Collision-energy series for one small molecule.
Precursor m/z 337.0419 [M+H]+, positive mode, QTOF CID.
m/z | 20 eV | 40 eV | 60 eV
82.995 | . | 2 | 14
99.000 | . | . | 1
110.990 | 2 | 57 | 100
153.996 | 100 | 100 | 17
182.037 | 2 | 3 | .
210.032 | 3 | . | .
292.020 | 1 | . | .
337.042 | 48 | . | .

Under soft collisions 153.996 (C6H4NO2S+) leads; under hard collisions 110.990 (C5H3OS+) leads.
{"fragments": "153.996 C6H4NO2S+, 110.990 C5H3OS+, 82.995 C4H3S+", "formula": "C15H13ClN2O3S", "smiles": "CC1CN(C(=O)c2ccc(C(N)=O)s2)c2cccc(Cl)c2O1"}
